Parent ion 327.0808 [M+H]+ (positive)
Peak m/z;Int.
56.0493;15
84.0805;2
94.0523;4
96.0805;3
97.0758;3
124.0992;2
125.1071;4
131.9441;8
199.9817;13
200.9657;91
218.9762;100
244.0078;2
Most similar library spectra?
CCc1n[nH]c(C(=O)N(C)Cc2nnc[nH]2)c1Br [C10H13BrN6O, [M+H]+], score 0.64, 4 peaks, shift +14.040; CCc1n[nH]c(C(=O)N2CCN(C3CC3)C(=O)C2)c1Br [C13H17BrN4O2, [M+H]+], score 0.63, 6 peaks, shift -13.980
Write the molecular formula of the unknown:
C13H19BrN4O
Which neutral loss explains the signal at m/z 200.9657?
C7H14N2
Enter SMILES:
Cc1c(Br)c(C(=O)N2CCN3CCCC3C2)nn1C
Which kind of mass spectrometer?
Orbitrap ID-X
Which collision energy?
NCE 60%
